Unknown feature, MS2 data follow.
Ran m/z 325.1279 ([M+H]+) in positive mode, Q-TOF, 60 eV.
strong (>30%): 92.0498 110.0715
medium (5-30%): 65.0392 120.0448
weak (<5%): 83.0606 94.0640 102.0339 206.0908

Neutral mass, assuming [M+H]+: 325.1279 - 1.0073 = 324.1206 Da.
Of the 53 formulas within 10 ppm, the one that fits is C15H15F3N4O (+2.6 ppm, RDBE 9).
Going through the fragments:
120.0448 C7H6NO+, loss of C8H10F3N3
110.0715 C5H8N3+, loss of C10H8F3NO
92.0498 C6H6N+, loss of C9H10F3N3O
Explained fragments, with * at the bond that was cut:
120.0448 *C(=O)c1cccnc1C
92.0498 *c1cccnc1C
Formula C15H15F3N4O - structure C1CN(C(=O)c2cccnc2C)c2cc(C)nn2C1C(F)(F)F.
